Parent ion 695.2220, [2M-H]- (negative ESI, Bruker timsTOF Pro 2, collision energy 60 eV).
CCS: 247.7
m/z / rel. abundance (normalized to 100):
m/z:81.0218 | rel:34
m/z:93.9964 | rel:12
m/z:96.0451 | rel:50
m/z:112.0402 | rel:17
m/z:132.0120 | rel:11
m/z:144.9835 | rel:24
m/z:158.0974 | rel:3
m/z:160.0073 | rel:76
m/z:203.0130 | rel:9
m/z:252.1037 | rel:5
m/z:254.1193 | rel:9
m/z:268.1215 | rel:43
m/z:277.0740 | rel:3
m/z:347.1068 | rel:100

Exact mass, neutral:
348.1144
Assign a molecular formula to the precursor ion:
C34H39N4O8S2-
Q: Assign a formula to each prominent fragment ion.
347.1068 C17H19N2O4S-; 160.0073 C5H6NO3S-; 96.0451 C5H6NO-
Fragment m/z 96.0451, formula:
C5H6NO-
Which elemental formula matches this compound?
C17H20N2O4S
rdbe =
9
What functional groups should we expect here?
amide; sulfonamide; benzene ring; furan
Proposed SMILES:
CNS(=O)(=O)c1ccc(C(=O)NC2CCCCc3ccccc32)o1
